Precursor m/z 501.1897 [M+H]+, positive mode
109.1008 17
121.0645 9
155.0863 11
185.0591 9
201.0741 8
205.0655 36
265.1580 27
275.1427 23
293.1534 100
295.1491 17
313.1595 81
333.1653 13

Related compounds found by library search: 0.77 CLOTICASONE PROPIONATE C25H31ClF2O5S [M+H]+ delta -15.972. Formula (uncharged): C25H31F3O5S. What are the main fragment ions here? 313.1595 C20H22FO2+, 205.0655 C12H10FO2+, 201.0741 C10H14FOS+, 185.0591 C12H9O2+, 155.0863 C9H12FO+, 121.0645 C8H9O+, 109.1008 C8H13+. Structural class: Steroid esters. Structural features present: ester; ketone; alcohol; thioether; steroid-type tetracycle. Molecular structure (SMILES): CCC(=O)OC1(C(=O)SCF)C(C)CC2C3CC(F)C4=CC(=O)C=CC4(C)C3(F)C(O)CC21C. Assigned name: Fluticasone propionate. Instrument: Orbitrap ID-X. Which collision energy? NCE 15.
